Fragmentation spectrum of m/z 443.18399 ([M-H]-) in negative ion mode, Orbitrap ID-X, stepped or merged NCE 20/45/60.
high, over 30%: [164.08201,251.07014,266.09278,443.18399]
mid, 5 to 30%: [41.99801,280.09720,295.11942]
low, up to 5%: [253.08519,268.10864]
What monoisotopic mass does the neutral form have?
444.1910
Top-ranked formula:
C24H24N6O3
Ion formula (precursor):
C24H23N6O3-
Give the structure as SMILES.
COc1ccc(-c2cc3nc4c(c(=O)n3[nH]2)CN(C(=O)c2n[nH]c3c2CCCC3)CC4)cc1
